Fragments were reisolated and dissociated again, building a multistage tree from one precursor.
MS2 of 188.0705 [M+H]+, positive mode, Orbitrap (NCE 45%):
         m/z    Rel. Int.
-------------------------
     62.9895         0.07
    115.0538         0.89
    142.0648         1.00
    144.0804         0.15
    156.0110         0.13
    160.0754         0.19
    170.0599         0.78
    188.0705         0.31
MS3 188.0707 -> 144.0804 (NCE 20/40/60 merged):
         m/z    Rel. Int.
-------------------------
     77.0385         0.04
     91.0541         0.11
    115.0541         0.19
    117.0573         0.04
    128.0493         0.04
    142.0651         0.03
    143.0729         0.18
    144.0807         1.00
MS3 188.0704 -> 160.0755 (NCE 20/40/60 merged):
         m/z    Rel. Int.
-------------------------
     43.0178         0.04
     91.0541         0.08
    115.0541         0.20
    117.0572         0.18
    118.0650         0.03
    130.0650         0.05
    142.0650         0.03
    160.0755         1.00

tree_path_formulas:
C11H10NO2+ -(CO2)-> C10H10N+
C11H10NO2+ -(CO)-> C10H10NO+
Identify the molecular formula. C11H9NO2. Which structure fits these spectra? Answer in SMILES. Cc1c(C(=O)O)cnc2ccccc12. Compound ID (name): 4-methylquinoline-3-carboxylic acid.
